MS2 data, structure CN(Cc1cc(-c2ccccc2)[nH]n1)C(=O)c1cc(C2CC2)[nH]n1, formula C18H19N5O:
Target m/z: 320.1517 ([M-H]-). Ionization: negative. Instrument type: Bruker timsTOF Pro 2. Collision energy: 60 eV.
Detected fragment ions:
65.0144|17
66.0346|13
107.0614|100
164.0823|19
Ion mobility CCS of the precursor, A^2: 186.4
